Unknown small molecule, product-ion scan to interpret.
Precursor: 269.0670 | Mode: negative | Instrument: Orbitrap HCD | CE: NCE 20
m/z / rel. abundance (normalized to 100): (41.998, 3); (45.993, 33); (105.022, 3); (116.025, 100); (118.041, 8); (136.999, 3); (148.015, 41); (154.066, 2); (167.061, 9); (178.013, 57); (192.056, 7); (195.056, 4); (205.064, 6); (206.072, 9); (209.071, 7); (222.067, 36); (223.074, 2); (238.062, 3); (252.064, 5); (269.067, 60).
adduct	[M-H]-
neutral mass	270.0753
formula	C13H10N4O3
smiles	O=[N+]([O-])c1ccc(NCc2ccccc2)c2nonc12
